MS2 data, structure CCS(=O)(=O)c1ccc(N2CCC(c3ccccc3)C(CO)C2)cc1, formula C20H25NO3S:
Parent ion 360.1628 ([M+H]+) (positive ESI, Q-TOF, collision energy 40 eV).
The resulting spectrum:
(119.074,0.07) "C8H9N+"
(144.081,0.07) "C10H10N+"
(145.089,0.08) "C10H11N+"
(184.043,0.16) "C8H10NO2S+"
(196.043,0.06) "C9H10NO2S+"
(198.059,0.08) "C9H12NO2S+"
(212.074,1.00) "C10H14NO2S+"
(238.090,0.24) "C12H16NO2S+"
